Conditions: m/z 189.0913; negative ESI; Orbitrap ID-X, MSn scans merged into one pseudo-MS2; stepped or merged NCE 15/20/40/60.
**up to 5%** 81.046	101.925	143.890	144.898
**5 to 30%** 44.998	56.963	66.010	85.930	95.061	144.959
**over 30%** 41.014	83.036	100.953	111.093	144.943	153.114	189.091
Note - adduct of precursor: [M+Cl]-
Neutral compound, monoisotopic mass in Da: 154.1218
Assign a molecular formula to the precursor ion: C7H14ClN4-
Determine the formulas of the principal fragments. 153.114 C7H13N4-; 111.093 C6H11N2-; 41.014 CHN2-
m/z 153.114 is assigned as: C7H13N4-
Which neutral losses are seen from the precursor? ClH (hydrogen chloride) to 153.114
Anyone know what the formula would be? C7H14N4
Rings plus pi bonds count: 3
Predicted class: Organic nitrogen compounds > Organonitrogen compounds > Guanidines
Functional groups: nitrile, guanidine
Structure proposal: CCC(C)(C)N=C(N)NC#N
What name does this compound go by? Guancydine
